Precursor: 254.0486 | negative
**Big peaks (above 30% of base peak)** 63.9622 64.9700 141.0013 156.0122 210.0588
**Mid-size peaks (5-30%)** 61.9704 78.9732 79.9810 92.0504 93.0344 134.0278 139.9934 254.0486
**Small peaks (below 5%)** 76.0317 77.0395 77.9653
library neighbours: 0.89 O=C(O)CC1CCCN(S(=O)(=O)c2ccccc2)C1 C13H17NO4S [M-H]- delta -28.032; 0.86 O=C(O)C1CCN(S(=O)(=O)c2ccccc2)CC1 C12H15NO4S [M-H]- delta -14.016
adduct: [M-H]-
formula: C11H13NO4S
fragments: 210.0588 C10H12NO2S-, 156.0122 C6H6NO2S-, 141.0013 C6H5O2S-, 64.9700 HO2S-, 63.9622 O2S-
smiles: O=C(O)c1ccc(S(=O)(=O)N2CCCC2)cc1
instrument: Orbitrap ID-X, MSn scans merged into one pseudo-MS2
collision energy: NCE 20/30/40/60 merged
